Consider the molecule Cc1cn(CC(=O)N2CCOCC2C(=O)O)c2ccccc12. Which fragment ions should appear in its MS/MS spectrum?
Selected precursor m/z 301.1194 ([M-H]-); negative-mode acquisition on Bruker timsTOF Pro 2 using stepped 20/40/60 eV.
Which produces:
- + (≤ 5 %): 144.0825 / 170.0615 / 301.1194
- ++ (5–30 %): 130.0507 / 257.1293
- +++ (> 30 %): 188.0717
Collision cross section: 175.2
